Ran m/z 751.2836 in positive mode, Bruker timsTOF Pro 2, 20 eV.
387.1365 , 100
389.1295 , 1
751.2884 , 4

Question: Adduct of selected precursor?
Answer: [2M+Na]+
Question: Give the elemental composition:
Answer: C18H22ClFN4O
Question: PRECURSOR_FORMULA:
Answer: C36H44Cl2F2N8NaO2+
